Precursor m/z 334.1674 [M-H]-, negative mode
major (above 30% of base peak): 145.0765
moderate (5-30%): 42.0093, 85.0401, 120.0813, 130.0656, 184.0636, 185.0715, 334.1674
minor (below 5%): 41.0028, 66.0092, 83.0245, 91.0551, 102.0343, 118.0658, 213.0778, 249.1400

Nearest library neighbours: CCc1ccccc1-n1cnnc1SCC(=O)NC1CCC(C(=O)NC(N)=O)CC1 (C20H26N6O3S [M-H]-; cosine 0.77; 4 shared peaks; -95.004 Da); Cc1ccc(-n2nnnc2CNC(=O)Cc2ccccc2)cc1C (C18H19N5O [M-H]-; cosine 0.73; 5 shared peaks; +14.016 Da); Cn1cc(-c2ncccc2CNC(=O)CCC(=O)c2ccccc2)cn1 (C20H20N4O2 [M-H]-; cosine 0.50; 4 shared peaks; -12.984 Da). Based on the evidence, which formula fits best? C19H21N5O. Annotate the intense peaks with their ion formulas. 130.0656 C9H8N-; 120.0813 C8H10N-; 41.0028 C2HO-. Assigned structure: Cc1ccc(Nc2n[nH]nc2C(=O)N(C)Cc2ccccc2)cc1C. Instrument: Orbitrap ID-X. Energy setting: 45% (normalized).
